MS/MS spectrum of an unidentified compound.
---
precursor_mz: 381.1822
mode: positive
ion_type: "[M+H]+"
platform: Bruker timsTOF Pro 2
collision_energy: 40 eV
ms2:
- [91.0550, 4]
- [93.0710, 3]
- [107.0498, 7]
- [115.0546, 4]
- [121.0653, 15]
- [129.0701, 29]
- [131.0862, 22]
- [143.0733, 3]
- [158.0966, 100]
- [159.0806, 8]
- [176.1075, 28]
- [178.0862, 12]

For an [M+H]+ ion, the uncharged species has mass 381.1822 - 1.0073 = 380.1749 Da.
A 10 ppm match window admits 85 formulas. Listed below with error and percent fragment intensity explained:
C19H25FN2O5 +0.5 ppm, 100%
C15H24N8O2S +1.7 ppm, 100%
C22H24N2O4 +3.5 ppm, 100%
Coverage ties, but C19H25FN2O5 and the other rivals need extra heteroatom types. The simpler C22H24N2O4 is right (+3.5 ppm; RDBE 12).
Observed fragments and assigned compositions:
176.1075 C11H14NO+, loss of C11H11NO3
158.0966 C11H12N+, loss of C11H13NO4
131.0862 C10H11+, loss of C12H14N2O4
129.0701 C10H9+, loss of C12H16N2O4
121.0653 C8H9O+, loss of C14H16N2O3
Fragment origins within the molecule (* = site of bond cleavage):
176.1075 *N1CCC2(C1)OCc1ccccc12
121.0653 *COc1cccc(C*)c1
Verdict: N-methyl-2-[3-(2-oxo-2-{3H-spiro[2-benzofuran-1,3'-pyrrolidin]-1'-yl}ethyl)phenoxy]acetamide, formula C22H24N2O4, SMILES CNC(=O)COc1cccc(CC(=O)N2CCC3(C2)OCc2ccccc23)c1.
